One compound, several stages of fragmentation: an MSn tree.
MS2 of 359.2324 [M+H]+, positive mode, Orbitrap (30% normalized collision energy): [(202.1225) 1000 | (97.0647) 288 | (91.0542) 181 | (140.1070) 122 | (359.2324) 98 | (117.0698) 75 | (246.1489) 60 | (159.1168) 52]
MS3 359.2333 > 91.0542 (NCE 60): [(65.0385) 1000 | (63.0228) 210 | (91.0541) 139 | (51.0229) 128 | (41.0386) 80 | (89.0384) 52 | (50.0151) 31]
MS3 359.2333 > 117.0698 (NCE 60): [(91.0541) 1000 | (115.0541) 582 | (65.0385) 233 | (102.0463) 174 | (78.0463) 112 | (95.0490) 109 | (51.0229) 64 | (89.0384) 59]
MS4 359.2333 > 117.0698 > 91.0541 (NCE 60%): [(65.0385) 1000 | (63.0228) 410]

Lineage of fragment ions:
C21H31N2O3+ -(C14H24N2O3)-> C7H7+
C21H31N2O3+ -(C12H22N2O3)-> C9H9+ -(C2H2)-> C7H7+
Which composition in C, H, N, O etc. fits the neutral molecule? C21H30N2O3
Translate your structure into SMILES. O=C(N1CCC(Cc2ccccc2)CC1)N1CCOC2(CCCOC2)C1
